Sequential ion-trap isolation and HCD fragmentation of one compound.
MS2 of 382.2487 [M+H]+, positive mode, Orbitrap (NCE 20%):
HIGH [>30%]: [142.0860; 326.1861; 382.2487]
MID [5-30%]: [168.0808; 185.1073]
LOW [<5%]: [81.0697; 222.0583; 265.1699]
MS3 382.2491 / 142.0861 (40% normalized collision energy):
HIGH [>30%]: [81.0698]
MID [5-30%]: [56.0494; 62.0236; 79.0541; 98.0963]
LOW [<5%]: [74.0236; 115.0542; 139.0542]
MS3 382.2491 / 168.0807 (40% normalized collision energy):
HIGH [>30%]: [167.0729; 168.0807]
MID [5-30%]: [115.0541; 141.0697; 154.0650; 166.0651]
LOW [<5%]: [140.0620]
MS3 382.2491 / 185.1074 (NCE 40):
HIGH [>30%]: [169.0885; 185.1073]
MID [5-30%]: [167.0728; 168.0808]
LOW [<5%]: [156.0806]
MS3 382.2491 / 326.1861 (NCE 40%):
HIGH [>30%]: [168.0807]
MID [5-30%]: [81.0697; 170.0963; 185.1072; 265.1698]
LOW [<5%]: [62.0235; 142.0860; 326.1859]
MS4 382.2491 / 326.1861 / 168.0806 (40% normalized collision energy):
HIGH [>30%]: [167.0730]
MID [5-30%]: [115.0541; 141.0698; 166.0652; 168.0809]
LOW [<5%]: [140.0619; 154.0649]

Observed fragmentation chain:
C23H32N3O2+, minus C16H20N2 gives C7H12NO2+
C23H32N3O2+, minus C11H22N2O2 gives C12H10N+
C23H32N3O2+, minus C11H19NO2 gives C12H13N2+
C23H32N3O2+, minus C4H8 gives C19H24N3O2+, minus C7H14N2O2 gives C12H10N+
{"formula": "C23H31N3O2", "name": "tert-Butyl ((1r,4r)-4-((3-(pyridin-4-yl)benzyl)amino)cyclohexyl)carbamate", "smiles": "CC(C)(C)OC(=O)NC1CCC(NCc2cccc(-c3ccncc3)c2)CC1"}
